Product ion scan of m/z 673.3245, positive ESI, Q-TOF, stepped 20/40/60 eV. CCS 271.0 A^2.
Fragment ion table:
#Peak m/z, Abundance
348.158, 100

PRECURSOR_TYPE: [2M+Na]+. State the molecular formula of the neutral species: C20H23NO3.
